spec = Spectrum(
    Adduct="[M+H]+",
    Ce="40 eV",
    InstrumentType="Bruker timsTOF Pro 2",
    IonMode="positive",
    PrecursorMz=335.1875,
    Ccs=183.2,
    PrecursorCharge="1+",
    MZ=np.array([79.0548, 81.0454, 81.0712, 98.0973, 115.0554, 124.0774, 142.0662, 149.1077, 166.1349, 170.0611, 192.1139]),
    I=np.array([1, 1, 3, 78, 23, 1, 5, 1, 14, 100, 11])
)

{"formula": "C20H22N4O", "smiles": "C1CC(Cn2cccn2)CCN1C(=O)c1ccc(-c2ccccc2)[nH]1", "name": "1-(5-phenyl-1H-pyrrole-2-carbonyl)-4-[(1H-pyrazol-1-yl)methyl]piperidine"}
